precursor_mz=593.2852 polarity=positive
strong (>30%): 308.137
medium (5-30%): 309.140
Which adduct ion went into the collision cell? [2M+Na]+. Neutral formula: C16H19N3O2. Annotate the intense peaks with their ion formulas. 308.137 C16H19N3NaO2+. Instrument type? Bruker timsTOF Pro 2. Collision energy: 40 eV. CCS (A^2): 244.7.
